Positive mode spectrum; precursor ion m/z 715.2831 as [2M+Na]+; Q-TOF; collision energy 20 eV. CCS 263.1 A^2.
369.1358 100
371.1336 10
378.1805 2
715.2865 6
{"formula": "C17H22N4O2S"}
